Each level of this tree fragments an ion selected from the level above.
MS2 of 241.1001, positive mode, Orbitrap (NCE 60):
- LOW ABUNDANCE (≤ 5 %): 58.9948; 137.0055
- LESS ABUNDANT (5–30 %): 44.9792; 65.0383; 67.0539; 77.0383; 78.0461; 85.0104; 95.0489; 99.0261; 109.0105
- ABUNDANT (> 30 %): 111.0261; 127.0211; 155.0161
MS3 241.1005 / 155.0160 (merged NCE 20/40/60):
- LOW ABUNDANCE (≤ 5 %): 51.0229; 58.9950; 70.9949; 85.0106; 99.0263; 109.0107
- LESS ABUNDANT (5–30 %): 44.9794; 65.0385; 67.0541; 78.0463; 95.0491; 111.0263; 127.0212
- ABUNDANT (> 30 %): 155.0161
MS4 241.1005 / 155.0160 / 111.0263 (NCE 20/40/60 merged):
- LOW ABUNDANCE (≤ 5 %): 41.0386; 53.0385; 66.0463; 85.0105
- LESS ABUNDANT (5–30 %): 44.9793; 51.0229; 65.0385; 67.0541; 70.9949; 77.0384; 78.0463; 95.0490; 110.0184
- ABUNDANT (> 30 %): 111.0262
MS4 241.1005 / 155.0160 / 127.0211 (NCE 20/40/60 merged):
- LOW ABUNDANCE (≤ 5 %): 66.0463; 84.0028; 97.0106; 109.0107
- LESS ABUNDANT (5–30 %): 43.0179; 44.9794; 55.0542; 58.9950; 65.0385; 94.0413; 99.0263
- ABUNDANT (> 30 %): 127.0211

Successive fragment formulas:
C11H17N2O2S+, minus C4H10N2 gives C7H7O2S+, minus CO2 gives C6H7S+
C11H17N2O2S+, minus C4H10N2 gives C7H7O2S+, minus CO gives C6H7OS+
ADDUCT	[M+H]+
FORMULA	C11H16N2O2S
SMILES	Cc1cc(C(=O)O)sc1CN1CCNCC1
